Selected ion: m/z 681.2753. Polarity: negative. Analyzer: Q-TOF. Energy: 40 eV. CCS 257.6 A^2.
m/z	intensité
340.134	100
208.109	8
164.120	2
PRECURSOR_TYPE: [2M-H]-. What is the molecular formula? C15H23N3O4S. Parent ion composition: C30H45N6O8S2-. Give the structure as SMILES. Cc1nc(C2CCN(S(=O)(=O)CC3CCC3)CC2)[nH]c1C(=O)O. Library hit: 2-(1-cyclobutylmethanesulfonylpiperidin-4-yl)-4-methyl-1H-imidazole-5-carboxylic acid.
